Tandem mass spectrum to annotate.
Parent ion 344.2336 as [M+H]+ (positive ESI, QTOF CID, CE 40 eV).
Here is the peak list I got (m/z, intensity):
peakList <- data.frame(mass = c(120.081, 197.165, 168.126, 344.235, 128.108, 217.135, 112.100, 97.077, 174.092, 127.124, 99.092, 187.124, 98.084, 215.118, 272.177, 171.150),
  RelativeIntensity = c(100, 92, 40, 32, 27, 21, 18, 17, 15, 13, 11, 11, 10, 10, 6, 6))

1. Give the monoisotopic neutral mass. 343.2260
2. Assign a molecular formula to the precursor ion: C20H30N3O2+
3. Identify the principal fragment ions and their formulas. 217.135 C13H17N2O+; 197.165 C11H21N2O+; 168.126 C9H16N2O+; 128.108 C7H14NO+; 120.081 C8H10N+
4. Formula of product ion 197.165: C11H21N2O+
5. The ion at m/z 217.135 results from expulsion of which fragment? C7H13NO
6. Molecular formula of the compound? C20H29N3O2
7. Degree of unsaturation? 8
8. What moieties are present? lactam, tertiary amine, benzene ring, piperazine
9. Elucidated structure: Cc1ccc(N2CCC(N3CCN(CC4CCOC4)CC3)C2=O)cc1
